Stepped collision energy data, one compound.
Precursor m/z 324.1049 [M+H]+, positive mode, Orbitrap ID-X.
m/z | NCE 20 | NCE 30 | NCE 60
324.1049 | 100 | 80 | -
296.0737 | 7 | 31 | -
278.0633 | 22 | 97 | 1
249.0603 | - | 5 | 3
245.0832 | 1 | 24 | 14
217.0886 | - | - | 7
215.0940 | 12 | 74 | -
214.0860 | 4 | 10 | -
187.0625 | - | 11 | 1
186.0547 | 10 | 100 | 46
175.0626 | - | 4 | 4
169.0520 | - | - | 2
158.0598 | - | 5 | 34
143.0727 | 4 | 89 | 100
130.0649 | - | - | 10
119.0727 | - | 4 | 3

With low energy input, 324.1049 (C19H18NO2S+) is the prominent product ion; with high energy input, 143.0727 (C10H9N+) is.
Q: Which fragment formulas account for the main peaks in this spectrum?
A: 296.0737 C17H14NO2S+; 278.0633 C17H12NOS+; 215.0940 C13H13NO2+; 187.0625 C11H9NO2+; 186.0547 C11H8NO2+; 158.0598 C10H8NO+; 143.0727 C10H9N+
Q: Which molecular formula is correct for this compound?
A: C19H17NO2S
Q: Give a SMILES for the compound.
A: CCOC(=O)c1cc2ccccc2nc1CSc1ccccc1
Q: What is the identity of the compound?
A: ethyl 2-[(phenylsulfanyl)methyl]-3-quinolinecarboxylate
